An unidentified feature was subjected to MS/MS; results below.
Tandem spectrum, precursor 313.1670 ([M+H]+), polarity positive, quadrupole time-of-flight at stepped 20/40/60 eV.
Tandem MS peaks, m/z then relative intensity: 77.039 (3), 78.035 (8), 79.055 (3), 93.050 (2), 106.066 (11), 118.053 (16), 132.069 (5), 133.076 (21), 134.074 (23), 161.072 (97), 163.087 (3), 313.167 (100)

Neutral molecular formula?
C17H20N4O2
Structure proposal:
Cc1cc(C2CCCN2C(=O)c2ccc(NC3CC3)nc2)on1
